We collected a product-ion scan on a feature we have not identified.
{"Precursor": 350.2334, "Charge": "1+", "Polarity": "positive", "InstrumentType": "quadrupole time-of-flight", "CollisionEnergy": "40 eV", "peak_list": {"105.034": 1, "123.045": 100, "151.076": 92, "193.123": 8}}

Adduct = [M+H]+
Formula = C20H31NO4
Name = 4-[(3-ethoxy-4-propoxyphenyl)methyl]-1,9-dioxa-4-azaspiro[5.5]undecane
Smiles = CCCOc1ccc(CN2CCOC3(CCOCC3)C2)cc1OCC
